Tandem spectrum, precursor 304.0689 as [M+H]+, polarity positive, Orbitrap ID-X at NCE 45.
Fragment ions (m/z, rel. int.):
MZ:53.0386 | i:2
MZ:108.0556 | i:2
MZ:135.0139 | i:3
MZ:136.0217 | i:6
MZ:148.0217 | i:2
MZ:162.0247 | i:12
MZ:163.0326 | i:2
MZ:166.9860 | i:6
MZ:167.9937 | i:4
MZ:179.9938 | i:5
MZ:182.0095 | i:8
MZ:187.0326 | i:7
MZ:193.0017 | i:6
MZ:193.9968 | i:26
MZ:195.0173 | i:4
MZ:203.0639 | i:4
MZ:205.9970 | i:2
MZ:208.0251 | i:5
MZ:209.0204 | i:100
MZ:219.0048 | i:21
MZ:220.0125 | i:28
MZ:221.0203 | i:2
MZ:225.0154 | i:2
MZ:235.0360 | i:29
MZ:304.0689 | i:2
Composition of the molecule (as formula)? C13H13N5S2
Propose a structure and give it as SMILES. CSc1cccc2sc(N3CC(n4nccn4)C3)nc12
